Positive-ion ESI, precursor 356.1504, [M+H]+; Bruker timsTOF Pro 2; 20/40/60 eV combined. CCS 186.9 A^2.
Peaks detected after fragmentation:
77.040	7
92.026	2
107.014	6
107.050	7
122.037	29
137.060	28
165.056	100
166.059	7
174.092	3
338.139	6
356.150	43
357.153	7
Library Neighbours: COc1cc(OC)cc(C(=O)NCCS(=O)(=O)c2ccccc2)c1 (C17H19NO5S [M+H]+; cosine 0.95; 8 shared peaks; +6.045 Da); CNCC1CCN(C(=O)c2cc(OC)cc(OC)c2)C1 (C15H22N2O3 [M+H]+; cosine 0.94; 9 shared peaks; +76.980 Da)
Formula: C20H21NO5
Fragments: 165.056 C9H9O3+, 137.060 C8H9O2+, 122.037 C7H6O2+, 107.050 C7H7O+, 77.040 C6H5+
Rdbe: 11
Smiles: COc1cc(OC)cc(C(=O)N2CC(C(=O)O)C(c3ccccc3)C2)c1
Name: rac-(3R,4R)-1-(3,5-dimethoxybenzoyl)-4-phenylpyrrolidine-3-carboxylic acid
